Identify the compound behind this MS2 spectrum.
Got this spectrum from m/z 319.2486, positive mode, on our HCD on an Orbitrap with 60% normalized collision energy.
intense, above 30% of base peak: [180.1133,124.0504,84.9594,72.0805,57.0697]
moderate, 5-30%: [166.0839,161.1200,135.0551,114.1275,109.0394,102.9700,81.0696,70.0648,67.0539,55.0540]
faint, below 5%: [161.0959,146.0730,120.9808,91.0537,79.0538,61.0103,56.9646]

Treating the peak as [M+H]+ leaves a neutral of 319.2486 - 1.0073 = 318.2413 Da.
Searched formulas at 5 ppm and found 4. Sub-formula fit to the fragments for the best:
C18H38S2 -0.5 ppm, 23%
C18H30N4O -2.0 ppm, 84%
C17H34O5 +2.2 ppm, 22%
C11H27FN10 +2.8 ppm, 40%
The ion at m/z 180.1133 discriminates the candidates: C18H30N4O gives C9H14N3O+, while C11H27FN10 offers no subformula.
Formula C18H30N4O matches the most product ion signal (-2.0 ppm, 6 rings plus double bonds).
Assigned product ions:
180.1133 C9H14N3O+, loss of C9H17N
166.0839 C7H10N4O+, loss of C11H21
124.0504 C5H6N3O+, loss of C13H25N
81.0696 C6H9+, loss of C12H22N4O
72.0805 C4H10N+, loss of C14H21N3O
70.0648 C4H8N+, loss of C14H23N3O
67.0539 C5H7+, loss of C13H24N4O
57.0697 C4H9+, loss of C14H22N4O; butyl cation
55.0540 C4H7+, loss of C14H24N4O
Our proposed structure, CC1CCN(C(=O)Nc2cc(C(C)(C)C)nn2C)CC12CCC2, matches the formula C18H30N4O.
